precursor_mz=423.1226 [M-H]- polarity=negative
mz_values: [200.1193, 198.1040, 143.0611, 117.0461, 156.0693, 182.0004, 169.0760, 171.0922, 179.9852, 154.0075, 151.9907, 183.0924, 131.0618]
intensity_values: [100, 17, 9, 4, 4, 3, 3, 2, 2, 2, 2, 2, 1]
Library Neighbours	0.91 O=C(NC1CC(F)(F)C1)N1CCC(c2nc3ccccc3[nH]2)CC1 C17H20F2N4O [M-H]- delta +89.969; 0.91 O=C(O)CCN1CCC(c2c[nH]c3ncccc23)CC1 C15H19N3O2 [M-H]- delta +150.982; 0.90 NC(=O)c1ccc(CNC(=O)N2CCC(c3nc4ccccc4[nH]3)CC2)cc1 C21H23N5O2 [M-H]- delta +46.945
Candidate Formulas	C16H28ClF3O5S (+0.2 ppm), C22H21ClN4O3 (-0.8 ppm), C19H31Cl2O4P (-9.0 ppm); 233 CHNOPSFCl formulas within 10 ppm
Formula	C22H21ClN4O3
Smiles	O=C(CN1C(=O)COc2ccc(Cl)cc21)N1CCC(c2nc3ccccc3[nH]2)CC1
Instrument	Bruker timsTOF Pro 2
Collision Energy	60 eV
Ccs	205.2
